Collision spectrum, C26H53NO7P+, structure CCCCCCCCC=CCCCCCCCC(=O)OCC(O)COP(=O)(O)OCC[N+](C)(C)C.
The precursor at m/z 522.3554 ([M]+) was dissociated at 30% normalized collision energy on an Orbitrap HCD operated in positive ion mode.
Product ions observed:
184.073 -- 999 C5H15NO4P+
104.107 -- 717 C5H14NO+
444.311 -- 132
522.355 -- 69 C26H53NO7P+
86.096 -- 46 C5H12N+
504.344 -- 41 C26H51NO6P+
258.110 -- 20 C8H21NO6P+
